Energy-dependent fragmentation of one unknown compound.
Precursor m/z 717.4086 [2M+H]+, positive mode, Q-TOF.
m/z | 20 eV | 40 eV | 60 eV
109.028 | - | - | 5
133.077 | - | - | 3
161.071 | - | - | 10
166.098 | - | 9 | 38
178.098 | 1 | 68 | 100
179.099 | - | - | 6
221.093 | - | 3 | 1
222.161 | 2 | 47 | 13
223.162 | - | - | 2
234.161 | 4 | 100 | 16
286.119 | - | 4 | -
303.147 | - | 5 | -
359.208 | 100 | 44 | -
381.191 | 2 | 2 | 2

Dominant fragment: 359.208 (C19H27N4O3+) at low energy, 178.098 (C9H12N3O+) at high energy.
1. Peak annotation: 359.208 C19H27N4O3+, 234.161 C13H20N3O+, 222.161 C12H20N3O+, 178.098 C9H12N3O+, 166.098 C8H12N3O+, 161.071 C9H9N2O+
2. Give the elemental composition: C19H26N4O3
3. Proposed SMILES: C1(c2cnn(C)c2)C(CNC(=O)c2coc(C)c2)CC(=O)N1C(C)(C)C
